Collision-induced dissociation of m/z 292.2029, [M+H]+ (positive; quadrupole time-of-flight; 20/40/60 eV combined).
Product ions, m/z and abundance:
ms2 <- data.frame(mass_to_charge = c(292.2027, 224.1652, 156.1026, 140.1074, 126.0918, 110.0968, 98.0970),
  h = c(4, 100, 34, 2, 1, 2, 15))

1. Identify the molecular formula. C16H25N3O2
2. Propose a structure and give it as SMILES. O=C(COC1CCCC1)N1CCCCC1Cn1cccn1
3. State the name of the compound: 2-(cyclopentyloxy)-1-{2-[(1H-pyrazol-1-yl)methyl]piperidin-1-yl}ethan-1-one
